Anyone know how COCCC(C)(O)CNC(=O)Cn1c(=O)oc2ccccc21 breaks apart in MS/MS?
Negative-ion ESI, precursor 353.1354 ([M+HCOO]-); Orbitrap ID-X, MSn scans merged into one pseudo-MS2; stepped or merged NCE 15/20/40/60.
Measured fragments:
S > 30 %: 120.0454 [C7H6NO-] 148.0403 [C8H6NO2-] 307.1295 [C15H19N2O5-] | M 5–30 %: 41.9983 [CNO-] 44.9977 92.0505 [C6H6N-] 93.0346 118.0299 [C7H4NO-] 134.0247 [C7H4NO2-] 146.0485 [C8H6N2O-] 158.0821 [C7H12NO3-] 161.0719 [C9H9N2O-] | W ≤ 5 %: 65.0396 [C5H5-]
